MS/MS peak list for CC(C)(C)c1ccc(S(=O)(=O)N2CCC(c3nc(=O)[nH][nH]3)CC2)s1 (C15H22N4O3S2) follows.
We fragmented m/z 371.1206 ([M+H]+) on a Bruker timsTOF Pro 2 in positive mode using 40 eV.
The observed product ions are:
MODERATE | 91.0549,93.0708,105.0707,106.0781,111.0274,112.0512 [C4H6N3O+],113.0464,138.0669 [C6H8N3O+],139.0598,150.0673 [C7H8N3O+],251.0969
MAJOR | 82.0662 [C5H8N+],127.0582 [C7H11S+],167.0934 [C7H11N4O+],203.0202,231.0550
